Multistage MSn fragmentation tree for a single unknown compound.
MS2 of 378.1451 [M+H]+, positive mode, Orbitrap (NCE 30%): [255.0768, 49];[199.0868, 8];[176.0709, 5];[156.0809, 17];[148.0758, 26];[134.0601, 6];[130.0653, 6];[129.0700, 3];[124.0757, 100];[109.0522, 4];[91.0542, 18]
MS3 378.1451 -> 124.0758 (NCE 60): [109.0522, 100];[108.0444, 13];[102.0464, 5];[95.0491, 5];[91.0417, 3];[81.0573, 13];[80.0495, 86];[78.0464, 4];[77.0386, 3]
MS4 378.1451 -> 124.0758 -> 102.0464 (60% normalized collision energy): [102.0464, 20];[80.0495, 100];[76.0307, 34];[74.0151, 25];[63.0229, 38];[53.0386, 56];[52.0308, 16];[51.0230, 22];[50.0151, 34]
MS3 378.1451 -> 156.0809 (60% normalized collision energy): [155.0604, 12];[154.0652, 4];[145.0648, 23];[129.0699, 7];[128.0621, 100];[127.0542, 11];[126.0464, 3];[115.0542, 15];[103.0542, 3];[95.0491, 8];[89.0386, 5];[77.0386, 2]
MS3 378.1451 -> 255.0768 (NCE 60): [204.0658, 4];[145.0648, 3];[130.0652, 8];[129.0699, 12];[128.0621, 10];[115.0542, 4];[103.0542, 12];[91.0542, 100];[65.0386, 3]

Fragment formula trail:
C21H20N3O4+ -(C14H10N2O3)-> C7H10NO+
C21H20N3O4+ -(C7H9NO)-> C14H11N2O3+
formula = C21H19N3O4
class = Carboxylic acids and derivatives / Amino acids, peptides, and analogues
smiles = CN1C(=O)C(NC(=O)c2cc(Cc3ccccc3)on2)COc2ccccc21
